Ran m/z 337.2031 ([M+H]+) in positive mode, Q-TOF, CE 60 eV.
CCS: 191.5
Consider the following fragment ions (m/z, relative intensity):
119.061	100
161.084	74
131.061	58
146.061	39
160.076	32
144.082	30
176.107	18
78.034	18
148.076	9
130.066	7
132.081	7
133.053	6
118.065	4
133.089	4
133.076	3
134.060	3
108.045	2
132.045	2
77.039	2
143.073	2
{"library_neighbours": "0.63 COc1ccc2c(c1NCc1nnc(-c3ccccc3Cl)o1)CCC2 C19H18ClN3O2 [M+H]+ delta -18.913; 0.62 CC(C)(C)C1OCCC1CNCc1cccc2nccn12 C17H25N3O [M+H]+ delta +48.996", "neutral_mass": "336.1950", "formula": "C20H24N4O", "precursor_ion": "C20H25N4O+", "smiles": "COc1ccccc1NC1CCN(Cc2cnc3ccccn23)CC1"}
